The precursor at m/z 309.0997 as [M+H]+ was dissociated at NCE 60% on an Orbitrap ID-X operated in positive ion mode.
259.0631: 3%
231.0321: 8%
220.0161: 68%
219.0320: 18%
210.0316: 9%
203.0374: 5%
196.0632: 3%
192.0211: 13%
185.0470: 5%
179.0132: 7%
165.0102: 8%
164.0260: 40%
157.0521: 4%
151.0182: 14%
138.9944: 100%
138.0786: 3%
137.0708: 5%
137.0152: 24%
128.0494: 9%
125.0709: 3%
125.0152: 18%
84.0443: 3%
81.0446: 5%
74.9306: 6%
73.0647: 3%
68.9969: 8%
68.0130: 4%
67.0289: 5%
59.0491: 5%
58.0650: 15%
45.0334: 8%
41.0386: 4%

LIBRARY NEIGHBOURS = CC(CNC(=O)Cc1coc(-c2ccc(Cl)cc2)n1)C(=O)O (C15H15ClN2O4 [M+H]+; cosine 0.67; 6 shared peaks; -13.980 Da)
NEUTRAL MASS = 308.0928
CANDIDATE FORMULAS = C13H19ClF2N2S (-0.4 ppm), C15H17ClN2O3 (-1.1 ppm), C9H12N10OS (+2.6 ppm), C10H14F2N4O5 (-2.6 ppm); 28 CHNOPSFCl formulas within 5 ppm
FORMULA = C15H17ClN2O3
NAME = 2-(5-(4-chlorophenyl)isoxazol-3-yl)-N-(3-methoxypropyl)acetamide
SMILES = COCCCNC(=O)Cc1cc(-c2ccc(Cl)cc2)on1
